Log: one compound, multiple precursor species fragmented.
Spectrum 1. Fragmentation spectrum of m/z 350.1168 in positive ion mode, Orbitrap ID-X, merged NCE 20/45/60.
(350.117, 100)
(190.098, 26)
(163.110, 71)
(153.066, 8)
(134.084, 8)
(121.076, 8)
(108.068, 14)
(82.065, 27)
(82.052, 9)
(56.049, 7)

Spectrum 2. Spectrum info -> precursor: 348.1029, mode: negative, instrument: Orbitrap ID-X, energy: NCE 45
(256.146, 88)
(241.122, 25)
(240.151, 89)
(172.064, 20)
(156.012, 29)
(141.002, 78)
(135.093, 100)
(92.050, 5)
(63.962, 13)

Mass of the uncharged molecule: 349.1095 from 350.1168 as [M+H]+; 349.1102 from 348.1029 as [M-H]-.
1. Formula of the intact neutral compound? C16H19N3O4S
2. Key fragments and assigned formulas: from the [M+H]+ precursor, 190.098 C10H12N3O+, 163.110 C9H13N3+, 108.068 C6H8N2+, 82.065 C5H8N+, 82.052 C4H6N2+
3. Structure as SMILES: Cc1[nH]c(C2CCN(S(=O)(=O)c3ccccc3)CC2)nc1C(=O)O
